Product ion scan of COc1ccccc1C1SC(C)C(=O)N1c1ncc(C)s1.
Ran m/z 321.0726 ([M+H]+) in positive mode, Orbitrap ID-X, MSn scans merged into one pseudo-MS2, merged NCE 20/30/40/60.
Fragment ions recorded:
peak_mz <- c(44.979, 57.987, 71.990, 72.003, 73.010, 98.006, 99.014, 109.065, 125.017, 127.032, 141.012, 141.048, 143.027, 151.032, 152.040, 185.020, 201.048, 213.015, 233.074, 321.072)
intensity <- c(0.12, 0.06, 0.13, 0.07, 0.17, 0.08, 0.12, 0.06, 0.22, 0.11, 0.15, 0.31, 0.35, 0.07, 0.08, 0.34, 0.10, 0.38, 1.00, 0.20)
